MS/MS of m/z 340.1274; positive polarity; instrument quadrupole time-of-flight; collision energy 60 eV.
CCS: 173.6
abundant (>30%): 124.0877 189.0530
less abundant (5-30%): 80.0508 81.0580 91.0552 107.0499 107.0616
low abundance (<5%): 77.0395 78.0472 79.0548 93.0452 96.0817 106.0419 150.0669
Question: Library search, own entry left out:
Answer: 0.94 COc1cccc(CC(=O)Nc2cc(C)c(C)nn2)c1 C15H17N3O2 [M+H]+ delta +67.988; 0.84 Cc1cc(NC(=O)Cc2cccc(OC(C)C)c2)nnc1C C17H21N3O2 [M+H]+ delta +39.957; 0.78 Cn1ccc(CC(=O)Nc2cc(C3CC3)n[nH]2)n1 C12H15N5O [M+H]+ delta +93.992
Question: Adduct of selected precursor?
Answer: [M+H]+
Question: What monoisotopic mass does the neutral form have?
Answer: 339.1195
Question: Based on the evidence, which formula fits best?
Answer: C16H16F3N3O2
Question: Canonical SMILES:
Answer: Cc1cc(NC(=O)Cc2cccc(OCC(F)(F)F)c2)nnc1C
